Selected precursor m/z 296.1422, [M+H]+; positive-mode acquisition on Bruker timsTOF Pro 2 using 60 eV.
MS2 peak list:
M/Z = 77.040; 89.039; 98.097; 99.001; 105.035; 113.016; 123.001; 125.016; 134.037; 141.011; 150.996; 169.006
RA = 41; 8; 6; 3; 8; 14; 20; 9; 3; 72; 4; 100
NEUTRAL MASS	295.1339
PRECURSOR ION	C16H23ClNO2+
FRAGMENTS	169.006 C8H6ClO2+; 141.011 C7H6ClO+; 77.040 C6H5+
DIAGNOSTIC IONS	125.016 = chlorobenzyl, 105.035 = benzoyl, 77.040 = phenyl
FORMULA	C16H22ClNO2
RDBE	6
GROUPS	carboxylic acid, tertiary amine, benzene ring, aryl chloride
SMILES	OC(=O)c1ccc(Cl)c(CN2CCCCCC2CC)c1
NAME	4-chloro-3-[(2-ethylazepan-1-yl)methyl]benzoic acid
